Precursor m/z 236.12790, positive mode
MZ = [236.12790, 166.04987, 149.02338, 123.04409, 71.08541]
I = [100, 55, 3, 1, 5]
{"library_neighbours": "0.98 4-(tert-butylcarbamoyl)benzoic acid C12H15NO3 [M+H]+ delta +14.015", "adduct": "[M+H]+", "formula": "C13H17NO3", "fragments": "166.04987 C8H8NO3+; 149.02338 C8H5O3+; 71.08541 C5H11+", "groups": "carboxylic acid; amide; benzene ring", "smiles": "CC(C)(C)CNC(=O)c1ccc(C(=O)O)cc1", "instrument": "Orbitrap ID-X", "collision_energy": "20% (normalized)"}
